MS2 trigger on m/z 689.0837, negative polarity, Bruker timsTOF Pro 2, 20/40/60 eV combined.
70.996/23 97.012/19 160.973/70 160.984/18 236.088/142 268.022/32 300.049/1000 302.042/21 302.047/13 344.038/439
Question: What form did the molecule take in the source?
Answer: [2M-H]-
Question: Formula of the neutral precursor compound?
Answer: C12H15N3O5S2
Question: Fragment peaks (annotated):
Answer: 344.038 C12H14N3O5S2-; 268.022 C10H10N3O2S2-
Question: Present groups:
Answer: carboxylic acid; methoxy; sulfonamide; thiophene; pyrazole
Question: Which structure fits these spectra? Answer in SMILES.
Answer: COCCn1cc(NS(=O)(=O)c2cc(C)c(C(=O)O)s2)cn1
